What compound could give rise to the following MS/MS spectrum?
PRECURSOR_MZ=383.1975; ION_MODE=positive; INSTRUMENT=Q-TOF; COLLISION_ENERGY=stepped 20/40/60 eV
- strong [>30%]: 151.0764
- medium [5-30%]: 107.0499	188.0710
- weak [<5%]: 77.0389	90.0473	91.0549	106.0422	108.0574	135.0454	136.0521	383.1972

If [M+H]+ is correct, the neutral compound is 383.1975 - 1.0073 = 382.1902 Da.
Accurate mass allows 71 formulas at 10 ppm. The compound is C22H26N2O4 (+2.5 ppm, 11 rings plus double bonds).
Main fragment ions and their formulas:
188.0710 C11H10NO2+, loss of C11H17NO2
151.0764 C9H11O2+, loss of C13H16N2O2
108.0574 C7H8O+, loss of C15H19N2O3
107.0499 C7H7O+, loss of C15H20N2O3; hydroxybenzyl
Cleaved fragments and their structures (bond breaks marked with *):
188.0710 *C(=O)c1ccc2c(c1)CCCC(=O)N2
151.0764 *Cc1ccc(OC)c(OC)c1
Result: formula C22H26N2O4, SMILES CCN(Cc1ccc(OC)c(OC)c1)C(=O)c1ccc2c(c1)CCCC(=O)N2
